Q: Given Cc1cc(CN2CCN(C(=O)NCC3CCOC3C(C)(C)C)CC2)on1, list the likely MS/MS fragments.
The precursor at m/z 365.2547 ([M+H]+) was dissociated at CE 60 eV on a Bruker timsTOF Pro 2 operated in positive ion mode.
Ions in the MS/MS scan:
large, 30-100%:
85.0763 [C4H9N2+]
medium, 5-30%:
190.0974 [C10H12N3O+] 267.1694
